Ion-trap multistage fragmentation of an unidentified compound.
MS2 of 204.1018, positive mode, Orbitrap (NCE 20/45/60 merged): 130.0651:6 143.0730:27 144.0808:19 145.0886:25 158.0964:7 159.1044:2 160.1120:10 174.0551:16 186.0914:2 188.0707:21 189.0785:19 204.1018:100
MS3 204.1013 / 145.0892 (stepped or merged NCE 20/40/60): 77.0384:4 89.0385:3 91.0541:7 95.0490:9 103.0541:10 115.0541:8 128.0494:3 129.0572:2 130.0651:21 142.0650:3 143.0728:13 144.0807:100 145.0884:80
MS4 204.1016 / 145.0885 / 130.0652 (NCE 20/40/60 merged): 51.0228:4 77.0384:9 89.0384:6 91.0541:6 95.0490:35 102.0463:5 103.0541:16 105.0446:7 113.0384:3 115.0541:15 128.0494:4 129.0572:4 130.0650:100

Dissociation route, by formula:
C12H14NO2+, minus C2H3O2 gives C10H11N+, minus CH3 gives C9H8N+
Q: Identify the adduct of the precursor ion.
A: [M+H]+
Q: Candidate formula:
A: C12H13NO2
Q: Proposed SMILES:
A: CC1=Nc2cccc(C(=O)O)c2C1(C)C
